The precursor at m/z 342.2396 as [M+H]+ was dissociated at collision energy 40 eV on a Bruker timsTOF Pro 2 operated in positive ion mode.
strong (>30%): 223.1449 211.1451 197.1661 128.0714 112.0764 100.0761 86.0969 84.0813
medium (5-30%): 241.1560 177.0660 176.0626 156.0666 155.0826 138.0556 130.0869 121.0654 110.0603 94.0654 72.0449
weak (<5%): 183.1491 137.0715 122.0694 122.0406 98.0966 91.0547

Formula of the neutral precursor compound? C17H31N3O4
Main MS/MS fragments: 223.1449 C12H19N2O2+, 211.1451 C11H19N2O2+, 197.1661 C11H21N2O+, 128.0714 C6H10NO2+, 112.0764 C6H10NO+, 100.0761 C5H10NO+, 86.0969 C5H12N+, 84.0813 C5H10N+
Annotation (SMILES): CCN(CC)C(=O)N1CCCC(C(=O)NC(C(=O)O)C(C)(C)C)C1
